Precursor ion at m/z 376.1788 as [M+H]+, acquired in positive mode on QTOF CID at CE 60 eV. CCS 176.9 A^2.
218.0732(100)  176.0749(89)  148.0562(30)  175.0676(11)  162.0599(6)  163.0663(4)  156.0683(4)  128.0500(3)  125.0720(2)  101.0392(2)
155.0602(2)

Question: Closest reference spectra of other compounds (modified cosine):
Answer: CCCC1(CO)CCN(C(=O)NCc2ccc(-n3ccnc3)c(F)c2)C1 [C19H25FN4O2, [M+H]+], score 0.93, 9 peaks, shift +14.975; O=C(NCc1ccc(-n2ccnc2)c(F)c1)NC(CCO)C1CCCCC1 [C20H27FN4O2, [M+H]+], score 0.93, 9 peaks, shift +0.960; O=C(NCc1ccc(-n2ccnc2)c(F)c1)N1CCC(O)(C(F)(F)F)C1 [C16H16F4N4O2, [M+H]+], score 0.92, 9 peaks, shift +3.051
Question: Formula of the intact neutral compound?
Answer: C18H22FN5O3
Question: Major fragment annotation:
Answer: 218.0732 C11H9FN3O+, 176.0749 C10H9FN2+, 175.0676 C10H8FN2+, 163.0663 C9H8FN2+
Question: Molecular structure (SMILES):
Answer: COCC(=O)N1CCN(C(=O)NCc2ccc(-n3ccnc3)c(F)c2)CC1
Question: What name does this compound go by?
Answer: N-{[3-fluoro-4-(1H-imidazol-1-yl)phenyl]methyl}-4-(2-methoxyacetyl)piperazine-1-carboxamide
